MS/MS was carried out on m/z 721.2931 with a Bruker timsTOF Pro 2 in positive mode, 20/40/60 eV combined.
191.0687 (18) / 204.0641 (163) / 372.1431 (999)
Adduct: [2M+Na]+
Neutral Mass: 349.1525
Formula: C18H23NO6
Fragments: 204.0641 C9H11NNaO3+
Groups: carboxylic acid; ester; amide; methoxy; benzene ring
Smiles: COC(=O)c1cc(OC)ccc1NC(=O)CC1(C(=O)O)CCCCC1
